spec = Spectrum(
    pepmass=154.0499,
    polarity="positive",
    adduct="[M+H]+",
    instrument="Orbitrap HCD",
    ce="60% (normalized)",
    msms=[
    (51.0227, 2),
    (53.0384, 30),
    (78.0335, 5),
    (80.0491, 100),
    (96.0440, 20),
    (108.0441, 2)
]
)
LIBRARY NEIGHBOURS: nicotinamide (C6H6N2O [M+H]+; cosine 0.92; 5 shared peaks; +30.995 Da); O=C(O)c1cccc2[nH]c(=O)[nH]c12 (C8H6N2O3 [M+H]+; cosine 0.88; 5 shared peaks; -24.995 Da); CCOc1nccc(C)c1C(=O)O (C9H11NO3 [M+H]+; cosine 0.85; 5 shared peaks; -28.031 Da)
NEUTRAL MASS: 153.0426
FORMULA: C7H7NO3
FRAGMENTS: 96.0440 C5H6NO+, 80.0491 C5H6N+, 78.0335 C5H4N+
SMILES: O=C(O)Cn1ccccc1=O
